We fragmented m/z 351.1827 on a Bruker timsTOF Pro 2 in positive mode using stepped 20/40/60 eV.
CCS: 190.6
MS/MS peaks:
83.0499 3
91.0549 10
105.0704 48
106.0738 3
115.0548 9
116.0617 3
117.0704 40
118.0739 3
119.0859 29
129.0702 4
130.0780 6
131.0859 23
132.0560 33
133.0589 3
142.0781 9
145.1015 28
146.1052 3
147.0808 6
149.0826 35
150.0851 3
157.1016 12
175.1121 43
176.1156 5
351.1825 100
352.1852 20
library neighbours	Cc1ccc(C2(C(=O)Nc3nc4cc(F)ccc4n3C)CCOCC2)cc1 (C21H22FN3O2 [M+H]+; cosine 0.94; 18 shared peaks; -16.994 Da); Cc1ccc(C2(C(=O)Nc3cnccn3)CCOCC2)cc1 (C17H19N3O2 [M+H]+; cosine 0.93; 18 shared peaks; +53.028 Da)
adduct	[M+H]+
neutral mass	350.1743
candidate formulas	C12H26F4N4OS (-2.6 ppm), C20H22N4O2 (+3.3 ppm), C17H26N4O2S (-6.3 ppm), C15H20F2N8 (-7.1 ppm), C17H28F2O3S (+7.7 ppm); 43 CHNOPSFCl formulas within 10 ppm
formula	C20H22N4O2
fragments	175.1121 C12H15O+, 149.0826 C7H9N4+, 145.1015 C11H13+, 132.0560 C7H6N3+, 131.0859 C10H11+, 119.0859 C9H11+, 117.0704 C9H9+, 105.0704 C8H9+
smiles	Cc1ccc(C2(C(=O)NCc3nc4cccnc4[nH]3)CCOCC2)cc1
name	N-({3H-imidazo[4,5-b]pyridin-2-yl}methyl)-4-(4-methylphenyl)oxane-4-carboxamide
